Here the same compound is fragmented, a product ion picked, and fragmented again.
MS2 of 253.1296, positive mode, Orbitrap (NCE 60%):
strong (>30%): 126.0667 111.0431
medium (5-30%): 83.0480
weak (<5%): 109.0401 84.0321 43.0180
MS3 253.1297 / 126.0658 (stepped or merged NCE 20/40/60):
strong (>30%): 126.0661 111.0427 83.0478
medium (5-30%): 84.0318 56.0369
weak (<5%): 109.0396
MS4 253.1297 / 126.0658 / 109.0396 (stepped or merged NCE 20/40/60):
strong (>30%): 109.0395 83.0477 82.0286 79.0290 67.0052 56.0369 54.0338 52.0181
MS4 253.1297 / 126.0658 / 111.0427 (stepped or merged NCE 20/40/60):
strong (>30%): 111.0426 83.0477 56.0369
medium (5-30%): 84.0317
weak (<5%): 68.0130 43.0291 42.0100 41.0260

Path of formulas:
C11H17N4O3+, minus C6H9NO2 gives C5H8N3O+, minus H3N gives C5H5N2O+
C11H17N4O3+, minus C6H9NO2 gives C5H8N3O+, minus CH3 gives C4H5N3O+
{"adduct": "[M+H]+", "formula": "C11H16N4O3", "smiles": "COc1cncnc1NC(=O)NC1(C)CCOC1"}
